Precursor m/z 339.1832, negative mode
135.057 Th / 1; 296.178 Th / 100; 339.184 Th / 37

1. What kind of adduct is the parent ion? [M-H]-
2. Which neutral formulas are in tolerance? C13H30Cl2N6 (-1.2 ppm), C19H24N4O2 (+1.6 ppm), C13H26F2N4O4 (-5.1 ppm), C16H30F2O3S (+6.2 ppm), C14H22F2N8 (-9.0 ppm); 38 CHNOPSFCl formulas within 10 ppm
3. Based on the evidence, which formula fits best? C19H24N4O2
4. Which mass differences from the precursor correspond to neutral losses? CHNO (isocyanic acid) to 296.178
5. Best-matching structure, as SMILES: CCN(CCNC(=O)c1ccc(NC(N)=O)cc1)c1cccc(C)c1
6. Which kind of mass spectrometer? Bruker timsTOF Pro 2
7. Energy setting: 20 eV
8. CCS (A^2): 196.8
